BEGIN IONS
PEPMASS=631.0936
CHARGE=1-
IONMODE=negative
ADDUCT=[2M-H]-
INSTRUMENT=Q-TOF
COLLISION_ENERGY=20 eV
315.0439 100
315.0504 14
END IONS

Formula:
C15H12N2O4S
